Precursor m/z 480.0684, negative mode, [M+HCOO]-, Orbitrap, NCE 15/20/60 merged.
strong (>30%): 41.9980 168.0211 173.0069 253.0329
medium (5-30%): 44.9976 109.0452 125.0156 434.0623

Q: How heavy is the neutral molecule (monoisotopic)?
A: 435.0707
Q: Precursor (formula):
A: C22H20ClFNO6S-
Q: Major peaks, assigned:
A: 434.0623 C21H18ClFNO4S-, 109.0452 C7H6F-, 41.9980 CNO-
Q: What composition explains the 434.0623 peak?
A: C21H18ClFNO4S-
Q: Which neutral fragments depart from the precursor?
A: CH2O2 (formic acid from the adduct) to 434.0623
Q: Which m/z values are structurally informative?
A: 41.9980 = cyanate
Q: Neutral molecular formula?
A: C21H19ClFNO4S
Q: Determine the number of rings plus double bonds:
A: 12
Q: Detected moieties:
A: amide; sulfone; benzene ring; furan; aryl fluoride; aryl chloride
Q: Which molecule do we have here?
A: 2-(4-chlorophenyl)-N-[2-(4-fluoro-3-methylbenzenesulfonyl)-2-(furan-2-yl)ethyl]acetamide
Q: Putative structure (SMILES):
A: c1cc(CC(=O)NCC(c2ccco2)S(=O)(=O)c2ccc(F)c(C)c2)ccc1Cl
